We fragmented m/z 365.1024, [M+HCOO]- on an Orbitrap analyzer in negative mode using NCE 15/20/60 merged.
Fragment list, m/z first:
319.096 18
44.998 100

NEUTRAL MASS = 320.1040
CANDIDATE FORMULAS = C15H17ClN4O2 (+0.6 ppm), C10H22F2N2O3S2 (+0.6 ppm), C9H18F2N2O8 (+3.4 ppm); 34 CHNOPSFCl formulas within 5 ppm
FORMULA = C15H17ClN4O2
FRAGMENTS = 319.096 C15H16ClN4O2-
RDBE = 9
NAME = 2-(3-CHLORO-4-METHOXYPHENYL)-1-{3-METHYL-5H,6H,7H,8H-[1,2,4]TRIAZOLO[4,3-A]PYRAZIN-7-YL}ETHAN-1-ONE
SMILES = COc1ccc(CC(=O)N2CCn3c(C)nnc3C2)cc1Cl
